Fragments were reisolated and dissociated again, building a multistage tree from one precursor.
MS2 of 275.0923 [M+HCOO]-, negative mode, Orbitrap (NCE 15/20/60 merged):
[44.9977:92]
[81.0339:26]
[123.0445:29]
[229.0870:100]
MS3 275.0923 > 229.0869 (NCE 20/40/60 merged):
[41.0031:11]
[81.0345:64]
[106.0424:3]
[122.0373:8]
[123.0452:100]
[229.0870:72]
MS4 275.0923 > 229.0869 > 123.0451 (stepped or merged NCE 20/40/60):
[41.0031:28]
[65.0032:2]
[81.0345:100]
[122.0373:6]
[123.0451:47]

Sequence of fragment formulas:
C15H15O5- -(CH2O2)-> C14H13O3- -(C7H6O)-> C7H7O2-
Molecular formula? C14H14O3
Connectivity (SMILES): Oc1ccc(CCc2cc(O)cc(O)c2)cc1
Name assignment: Dihydroresveratrol
Name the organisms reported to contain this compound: Hydrangea serrata, Hydrangea macrophylla
